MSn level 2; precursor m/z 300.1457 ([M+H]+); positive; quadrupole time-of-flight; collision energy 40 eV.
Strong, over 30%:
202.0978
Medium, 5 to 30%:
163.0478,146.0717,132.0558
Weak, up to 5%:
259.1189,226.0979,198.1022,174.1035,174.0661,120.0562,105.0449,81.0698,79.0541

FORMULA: C15H17N5O2
NAME: 4-{3-hydroxy-3-[(3-methyl-1,2,4-oxadiazol-5-yl)methyl]piperidin-1-yl}pyridine-2-carbonitrile
SMILES: Cc1noc(CC2(O)CCCN(c3ccnc(C#N)c3)C2)n1
